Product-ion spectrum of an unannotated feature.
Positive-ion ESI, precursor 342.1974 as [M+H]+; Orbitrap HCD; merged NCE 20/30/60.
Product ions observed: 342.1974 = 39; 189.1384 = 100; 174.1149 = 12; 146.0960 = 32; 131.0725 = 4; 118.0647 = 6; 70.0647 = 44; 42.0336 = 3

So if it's [M+H]+, the molecule itself is 342.1974 - 1.0073 = 341.1901 Da.
formula_candidates=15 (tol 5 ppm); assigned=C20H24FN3O; error=-0.6 ppm; rdbe=10
Fragment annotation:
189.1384 C12H17N2+, loss of C8H8FNO
174.1149 C11H14N2+, loss of C9H11FNO
146.0960 C10H12N+, loss of C10H13FN2O
118.0647 C8H8N+, loss of C12H17FN2O
70.0647 C4H8N+, loss of C16H17FN2O
It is N-(4-fluorophenyl)-3-[4-(2-methylphenyl)piperazin-1-yl]propanamide, C20H24FN3O; SMILES string Cc1ccccc1N1CCN(CCC(=O)Nc2ccc(F)cc2)CC1.
